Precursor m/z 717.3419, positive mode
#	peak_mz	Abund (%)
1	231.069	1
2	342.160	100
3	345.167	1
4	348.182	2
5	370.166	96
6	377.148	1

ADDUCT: [2M+Na]+
FORMULA: C17H22FN5O2
PRECURSOR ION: C34H44F2N10NaO4+
INSTRUMENT: Bruker timsTOF Pro 2
COLLISION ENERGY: stepped 20/40/60 eV
CCS: 263.4
